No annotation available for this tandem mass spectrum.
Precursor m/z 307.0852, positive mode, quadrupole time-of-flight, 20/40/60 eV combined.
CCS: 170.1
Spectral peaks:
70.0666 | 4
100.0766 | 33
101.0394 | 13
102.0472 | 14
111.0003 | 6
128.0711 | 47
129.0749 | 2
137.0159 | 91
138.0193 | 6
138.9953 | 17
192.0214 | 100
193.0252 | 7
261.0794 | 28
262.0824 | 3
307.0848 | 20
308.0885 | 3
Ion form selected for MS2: [M+H]+
Losses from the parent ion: CH2O2 (formic acid (or H2O + CO)) to 261.0794
Empirical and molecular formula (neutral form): C15H15ClN2O3
What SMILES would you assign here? O=C(O)C1CCCN1Cc1ncc(-c2ccccc2Cl)o1
Identity: 1-{[5-(2-chlorophenyl)-1,3-oxazol-2-yl]methyl}pyrrolidine-2-carboxylic acid
